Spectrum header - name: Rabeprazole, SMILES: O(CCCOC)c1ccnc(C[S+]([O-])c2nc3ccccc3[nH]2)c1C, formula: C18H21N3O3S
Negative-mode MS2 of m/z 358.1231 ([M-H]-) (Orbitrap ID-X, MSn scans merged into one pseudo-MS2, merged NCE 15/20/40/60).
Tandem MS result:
115.030 6 C7H3N2-
116.038 27 C7H4N2-
132.033 7
164.004 100 C7H4N2OS-
171.012 3
